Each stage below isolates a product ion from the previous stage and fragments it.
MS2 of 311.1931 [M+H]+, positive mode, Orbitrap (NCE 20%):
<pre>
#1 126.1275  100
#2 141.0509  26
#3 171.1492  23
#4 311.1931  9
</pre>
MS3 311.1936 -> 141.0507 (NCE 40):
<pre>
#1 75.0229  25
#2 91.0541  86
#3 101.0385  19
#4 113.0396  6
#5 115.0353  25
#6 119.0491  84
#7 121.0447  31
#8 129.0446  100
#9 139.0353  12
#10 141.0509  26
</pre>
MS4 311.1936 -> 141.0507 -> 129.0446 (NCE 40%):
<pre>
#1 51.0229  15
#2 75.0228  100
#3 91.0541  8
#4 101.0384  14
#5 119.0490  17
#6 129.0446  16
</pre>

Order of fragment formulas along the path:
C17H25F2N2O+ -(C9H18N2O)-> C8H7F2+
1. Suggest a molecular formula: C17H24F2N2O
2. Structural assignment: CC(NC(=O)C(N)CC1CCCCC1)c1ccc(F)c(F)c1
